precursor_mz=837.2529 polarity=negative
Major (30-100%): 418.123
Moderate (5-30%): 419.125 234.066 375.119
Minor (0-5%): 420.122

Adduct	[2M-H]-
Neutral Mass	419.1304
Formula	C23H21N3O3S
Precursor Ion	C46H41N6O6S2-
Instrument	Bruker timsTOF Pro 2
Collision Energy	60 eV
Ccs	282.8
